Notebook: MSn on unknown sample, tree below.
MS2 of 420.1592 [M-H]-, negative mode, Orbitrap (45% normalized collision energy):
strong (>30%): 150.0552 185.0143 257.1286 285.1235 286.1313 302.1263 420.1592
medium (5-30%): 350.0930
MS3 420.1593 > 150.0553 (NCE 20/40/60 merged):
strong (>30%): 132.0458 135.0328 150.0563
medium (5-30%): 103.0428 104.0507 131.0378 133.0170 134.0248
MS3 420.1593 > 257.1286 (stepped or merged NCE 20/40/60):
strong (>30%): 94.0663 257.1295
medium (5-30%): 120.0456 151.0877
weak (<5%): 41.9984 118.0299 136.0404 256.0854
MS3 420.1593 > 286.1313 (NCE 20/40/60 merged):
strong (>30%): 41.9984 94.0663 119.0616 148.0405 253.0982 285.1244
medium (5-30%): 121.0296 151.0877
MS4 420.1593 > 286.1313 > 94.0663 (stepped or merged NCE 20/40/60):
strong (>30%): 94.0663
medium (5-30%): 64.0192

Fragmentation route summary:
C20H26N3O5S- -(C12H18N2O3S)-> C8H8NO2-
C20H26N3O5S- -(C5H9NO3S)-> C15H17N2O2-
C20H26N3O5S- -(C4H8NO2S)-> C16H18N2O3- -(C10H10NO3)-> C6H8N-
Q: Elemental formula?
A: C20H27N3O5S
Q: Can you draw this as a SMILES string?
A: COc1ccc(OC)c(CNC(=O)c2[nH]c(C)c(S(=O)(=O)N3CCCC3)c2C)c1
Q: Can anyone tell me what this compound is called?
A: N-[(2,5-DIMETHOXYPHENYL)METHYL]-3,5-DIMETHYL-4-(PYRROLIDINE-1-SULFONYL)-1H-PYRROLE-2-CARBOXAMIDE
